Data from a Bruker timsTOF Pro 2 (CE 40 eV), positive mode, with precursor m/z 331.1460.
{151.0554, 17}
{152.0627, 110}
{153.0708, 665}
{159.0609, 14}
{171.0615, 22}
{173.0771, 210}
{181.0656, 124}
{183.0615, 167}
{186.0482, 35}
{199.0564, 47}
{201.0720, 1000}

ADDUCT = [M+H]+
CANDIDATE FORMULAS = C18H19FN2O3 (+2.3 ppm), C16H16F2N6 (-5.2 ppm), C13H25F3N2S2 (-7.3 ppm); 59 CHNOPSFCl formulas within 10 ppm
FORMULA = C18H19FN2O3
SMILES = CCC(=O)NCC(=O)NCc1ccccc1Oc1ccccc1F
